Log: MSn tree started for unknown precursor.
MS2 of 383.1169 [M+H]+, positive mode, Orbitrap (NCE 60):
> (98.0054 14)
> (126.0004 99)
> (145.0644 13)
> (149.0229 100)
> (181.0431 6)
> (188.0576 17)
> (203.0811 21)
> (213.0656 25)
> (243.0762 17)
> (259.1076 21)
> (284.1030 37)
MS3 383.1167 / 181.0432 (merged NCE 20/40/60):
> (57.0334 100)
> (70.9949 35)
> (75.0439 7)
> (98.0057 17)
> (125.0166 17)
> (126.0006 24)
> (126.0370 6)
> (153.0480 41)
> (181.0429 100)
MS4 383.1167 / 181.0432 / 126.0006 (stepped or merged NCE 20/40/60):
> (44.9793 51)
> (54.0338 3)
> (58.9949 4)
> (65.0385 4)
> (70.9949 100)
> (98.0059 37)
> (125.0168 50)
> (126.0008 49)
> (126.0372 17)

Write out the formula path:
C19H19N4O3S+, minus C11H10N2O2 gives C8H9N2OS+, minus C3H5N gives C5H4NOS+
Formula: C19H18N4O3S
Smiles: COc1ccccc1-c1ccc(=O)n(C2CN(C(=O)c3scnc3C)C2)n1
